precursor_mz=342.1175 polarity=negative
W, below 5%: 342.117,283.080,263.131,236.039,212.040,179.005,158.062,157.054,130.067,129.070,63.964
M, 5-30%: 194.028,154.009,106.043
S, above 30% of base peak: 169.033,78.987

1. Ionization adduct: [M-H]-
2. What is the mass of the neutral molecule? 343.1242
3. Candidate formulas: C19H21NO3S (+1.6 ppm), C9H22FN7O2S2 (-3.7 ppm), C14H21F4NO2S (+5.4 ppm), C18H24Cl2FN (-6.4 ppm); 64 CHNOPSFCl formulas within 10 ppm
4. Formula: C19H21NO3S
5. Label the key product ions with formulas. 236.039 C11H10NO3S-; 212.040 C9H10NO3S-; 194.028 C9H8NO2S-; 169.033 C8H9O2S-; 154.009 C7H6O2S-; 130.067 C9H8N-; 78.987 CH3O2S-; 63.964 O2S-
6. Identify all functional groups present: amide; sulfone; benzene ring
7. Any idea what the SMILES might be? Cc1ccc(S(C)(=O)=O)cc1C(=O)NC1(C)Cc2ccccc2C1
8. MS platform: Bruker timsTOF Pro 2
9. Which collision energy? 40 eV
10. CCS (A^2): 188.5
